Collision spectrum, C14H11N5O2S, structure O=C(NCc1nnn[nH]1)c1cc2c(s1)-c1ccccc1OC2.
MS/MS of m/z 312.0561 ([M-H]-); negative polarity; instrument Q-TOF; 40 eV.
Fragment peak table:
intense: 187.0234 [C11H7OS-]
moderate: 80.9818 [C4HS-]	124.0257 [C3H2N5O-]	124.0296	141.0339	161.0053
faint: 159.0263 [C10H7S-]
CCS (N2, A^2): 179.2
